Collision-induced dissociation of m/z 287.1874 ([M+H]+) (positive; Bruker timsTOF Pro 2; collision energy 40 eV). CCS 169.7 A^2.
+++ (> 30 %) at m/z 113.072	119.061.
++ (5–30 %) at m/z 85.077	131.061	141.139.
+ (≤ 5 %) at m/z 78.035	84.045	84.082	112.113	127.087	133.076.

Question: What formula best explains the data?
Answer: C16H22N4O
Question: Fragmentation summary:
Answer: 141.139 C8H17N2+, 131.061 C8H7N2+, 119.061 C7H7N2+, 113.072 C5H9N2O+, 85.077 C4H9N2+
Question: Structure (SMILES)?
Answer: CC(C)CC1C(=O)NCCN1Cc1cnc2ccccn12
